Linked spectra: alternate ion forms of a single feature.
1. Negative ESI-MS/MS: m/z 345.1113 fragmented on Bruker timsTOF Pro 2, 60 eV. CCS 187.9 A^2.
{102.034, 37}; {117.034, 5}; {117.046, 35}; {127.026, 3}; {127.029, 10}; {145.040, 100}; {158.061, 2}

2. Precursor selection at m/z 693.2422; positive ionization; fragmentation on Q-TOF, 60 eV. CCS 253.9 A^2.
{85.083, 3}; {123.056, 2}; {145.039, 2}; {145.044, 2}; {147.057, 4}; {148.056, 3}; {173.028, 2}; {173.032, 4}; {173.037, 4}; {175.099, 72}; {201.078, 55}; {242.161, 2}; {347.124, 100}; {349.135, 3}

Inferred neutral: 346.1186 from 345.1113 as [M-H]-; 346.1175 from 693.2422 as [2M+H]+
FORMULA	C18H14N6O2
FRAGMENTS	from the [M-H]- precursor, 145.040 C8H5N2O-, 127.029 C8H3N2-, 117.046 C7H5N2-, 102.034 C7H4N-
SMILES	Cn1cnnc1-c1cccc(NC(=O)c2n[nH]c(=O)c3ccccc23)c1
